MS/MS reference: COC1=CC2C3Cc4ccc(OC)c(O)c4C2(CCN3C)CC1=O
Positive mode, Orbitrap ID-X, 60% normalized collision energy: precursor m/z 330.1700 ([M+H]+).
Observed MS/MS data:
strong (>30%): 44.0494 [C2H6N+] 58.0650 [C3H8N+] 153.0698 [C12H9+] 181.0648 [C13H9O+] 207.0443
medium (5-30%): 137.0598 [C8H9O2+] 152.0621 165.0701 167.0856 [C13H11+] 168.0572 [C12H8O+] 180.0573 [C13H8O+] 195.0805 [C14H11O+] 209.0601 [C14H9O2+] 211.0756 [C14H11O2+] 223.0754 [C15H11O2+] 239.0705 [C15H11O3+]
